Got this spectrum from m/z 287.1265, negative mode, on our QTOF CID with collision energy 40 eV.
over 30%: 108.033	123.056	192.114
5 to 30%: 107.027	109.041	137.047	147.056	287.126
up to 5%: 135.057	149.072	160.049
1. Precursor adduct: [M-H]-
2. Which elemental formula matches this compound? C13H16N6O2
3. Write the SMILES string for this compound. COc1ccnc(N2CCN(C(=O)c3c[nH]nn3)CC2)c1
